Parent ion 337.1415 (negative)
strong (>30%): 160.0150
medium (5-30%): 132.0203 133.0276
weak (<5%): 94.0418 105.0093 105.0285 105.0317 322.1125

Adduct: [M-H]-
Candidate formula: C17H18N6O2
In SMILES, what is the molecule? Cc1noc2ncc(NC(=O)C3CCN(c4cnccn4)CC3)cc12
Instrument: Bruker timsTOF Pro 2
CE: 60 eV
Collision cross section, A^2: 196.4
